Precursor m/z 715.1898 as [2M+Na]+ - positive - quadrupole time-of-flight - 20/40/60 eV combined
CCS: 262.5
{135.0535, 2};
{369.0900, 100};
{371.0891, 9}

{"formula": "C14H19FN2O5S", "groups": "amide, methoxy, sulfonamide, benzene ring, pyrrolidine, aryl fluoride", "smiles": "COCC1(C(N)=O)CCCN1S(=O)(=O)c1ccc(F)c(OC)c1", "name": "1-(4-fluoro-3-methoxybenzenesulfonyl)-2-(methoxymethyl)pyrrolidine-2-carboxamide"}
